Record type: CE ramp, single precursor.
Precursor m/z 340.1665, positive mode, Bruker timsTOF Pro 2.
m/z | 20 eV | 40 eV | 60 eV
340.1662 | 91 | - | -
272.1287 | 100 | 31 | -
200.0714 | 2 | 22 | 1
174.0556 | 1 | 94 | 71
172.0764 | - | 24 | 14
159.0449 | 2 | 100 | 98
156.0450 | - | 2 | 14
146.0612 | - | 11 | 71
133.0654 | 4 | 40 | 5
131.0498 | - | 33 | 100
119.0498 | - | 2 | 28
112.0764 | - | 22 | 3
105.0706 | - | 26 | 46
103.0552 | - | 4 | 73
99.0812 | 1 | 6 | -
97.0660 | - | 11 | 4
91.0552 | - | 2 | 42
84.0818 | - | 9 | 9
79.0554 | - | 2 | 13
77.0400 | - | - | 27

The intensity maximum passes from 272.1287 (C16H18NO3+) at low energy to 131.0498 (C9H7O+) at high energy.
ADDUCT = [M+H]+
FORMULA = C19H21N3O3
SMILES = CC1(C)COCC1NC(=O)c1oc2ccccc2c1Cn1cccn1
NAME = N-(4,4-dimethyloxolan-3-yl)-3-[(1H-pyrazol-1-yl)methyl]-1-benzofuran-2-carboxamide
